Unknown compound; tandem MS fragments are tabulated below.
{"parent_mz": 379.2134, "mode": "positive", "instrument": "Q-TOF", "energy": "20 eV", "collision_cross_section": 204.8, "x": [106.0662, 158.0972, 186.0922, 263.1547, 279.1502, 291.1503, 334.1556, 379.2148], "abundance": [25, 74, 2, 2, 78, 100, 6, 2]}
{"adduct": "[M+H]+", "neutral_mass": "378.2056", "precursor_ion": "C22H27N4O2+", "fragments": "334.1556 C20H20N3O2+, 291.1503 C19H19N2O+, 279.1502 C18H19N2O+, 158.0972 C11H12N+, 106.0662 C7H8N+", "neutral_losses": "C2H7N (dimethylamine or ethylamine) to 334.1556", "formula": "C22H26N4O2", "rdbe": "12", "groups": "amide; urea; benzene ring; indole", "name": "2-(1-ethyl-1H-indol-3-yl)-N-(4-{[(ethylcarbamoyl)amino]methyl}phenyl)acetamide", "smiles": "CCNC(=O)NCc1ccc(NC(=O)Cc2cn(CC)c3ccccc23)cc1"}
